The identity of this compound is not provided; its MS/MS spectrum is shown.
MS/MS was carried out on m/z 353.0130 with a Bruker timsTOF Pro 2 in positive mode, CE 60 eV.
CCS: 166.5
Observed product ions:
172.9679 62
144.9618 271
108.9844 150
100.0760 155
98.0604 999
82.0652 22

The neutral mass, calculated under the [M+H]+ assumption, is 353.0130 - 1.0073 = 352.0057 Da.
148 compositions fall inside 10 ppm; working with C12H14Cl2N2O4S (+1.7 ppm; RDBE 6).
What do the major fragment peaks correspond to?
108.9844 C6H2Cl+, loss of C6H13ClN2O4S
100.0760 C5H10NO+, loss of C7H5Cl2NO3S
98.0604 C5H8NO+, loss of C7H7Cl2NO3S
Explained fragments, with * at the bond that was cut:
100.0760 *C1C(C)OCCN1*
98.0604 *C1C(C)OCCN1*
Our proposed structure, CC1OCCN(S(=O)(=O)c2cccc(Cl)c2Cl)C1C(N)=O, matches the formula C12H14Cl2N2O4S.
